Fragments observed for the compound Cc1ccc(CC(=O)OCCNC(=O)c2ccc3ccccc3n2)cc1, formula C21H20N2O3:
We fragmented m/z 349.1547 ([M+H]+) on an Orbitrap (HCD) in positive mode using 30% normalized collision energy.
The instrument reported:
{"mz_values": [105.070, 146.060, 174.055, 199.087, 217.097], "intensity_values": [7, 5, 22, 100, 28]}
